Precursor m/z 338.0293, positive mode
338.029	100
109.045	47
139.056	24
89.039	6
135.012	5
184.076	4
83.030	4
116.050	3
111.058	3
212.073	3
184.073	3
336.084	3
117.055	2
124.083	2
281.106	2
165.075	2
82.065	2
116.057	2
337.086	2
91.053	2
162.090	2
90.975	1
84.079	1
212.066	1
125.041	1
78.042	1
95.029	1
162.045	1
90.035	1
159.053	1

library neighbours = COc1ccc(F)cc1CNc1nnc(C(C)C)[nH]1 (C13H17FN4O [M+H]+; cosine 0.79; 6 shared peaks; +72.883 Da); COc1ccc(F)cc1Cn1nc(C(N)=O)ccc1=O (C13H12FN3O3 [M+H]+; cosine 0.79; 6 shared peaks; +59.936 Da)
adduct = [M+Na]+
formula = C13H14FNO3S2
precursor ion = C13H14FNNaO3S2+
fragments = 139.056 C8H8FO+, 109.045 C7H6F+, 89.039 C7H5+, 83.030 C5H4F+
name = 4-{[(5-fluoro-2-methoxyphenyl)methanesulfonyl]methyl}-2-methyl-1,3-thiazole
smiles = COc1ccc(F)cc1CS(=O)(=O)Cc1csc(C)n1
instrument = Bruker timsTOF Pro 2
collision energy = 20/40/60 eV combined
ccs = 173.8
